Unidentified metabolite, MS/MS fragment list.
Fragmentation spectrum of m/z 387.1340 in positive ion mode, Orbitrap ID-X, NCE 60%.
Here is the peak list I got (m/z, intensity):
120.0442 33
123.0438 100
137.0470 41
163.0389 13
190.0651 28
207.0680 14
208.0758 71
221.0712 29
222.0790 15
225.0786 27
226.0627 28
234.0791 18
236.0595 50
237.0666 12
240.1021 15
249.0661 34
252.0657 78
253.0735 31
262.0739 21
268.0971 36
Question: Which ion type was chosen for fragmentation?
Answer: [M+H]+
Question: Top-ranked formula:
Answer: C23H18N2O4
Question: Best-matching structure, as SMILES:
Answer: COc1ccccc1-n1c(C=Cc2ccc(O)c(O)c2)nc2ccccc2c1=O
